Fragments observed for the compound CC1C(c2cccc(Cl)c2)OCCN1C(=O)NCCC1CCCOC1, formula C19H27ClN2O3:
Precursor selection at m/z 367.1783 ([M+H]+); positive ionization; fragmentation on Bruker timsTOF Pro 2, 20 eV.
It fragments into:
156.103	6
169.042	5
212.084	100
238.064	23
367.178	70
Ion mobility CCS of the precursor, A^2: 184.4
